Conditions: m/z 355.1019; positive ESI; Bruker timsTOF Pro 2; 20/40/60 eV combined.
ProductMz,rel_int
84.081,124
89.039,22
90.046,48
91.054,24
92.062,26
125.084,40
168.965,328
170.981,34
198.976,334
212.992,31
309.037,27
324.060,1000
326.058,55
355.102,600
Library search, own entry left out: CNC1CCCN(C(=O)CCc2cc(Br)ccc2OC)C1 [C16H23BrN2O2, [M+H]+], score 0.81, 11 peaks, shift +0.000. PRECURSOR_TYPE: [M+H]+. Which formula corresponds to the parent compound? C16H23BrN2O2. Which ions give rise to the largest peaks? 324.060 C15H19BrNO2+, 198.976 C8H8BrO+, 168.965 C7H6Br+. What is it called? 3-(5-bromo-2-methoxyphenyl)-1-{2-[(methylamino)methyl]pyrrolidin-1-yl}propan-1-one. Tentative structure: CNCC1CCCN1C(=O)CCc1cc(Br)ccc1OC.
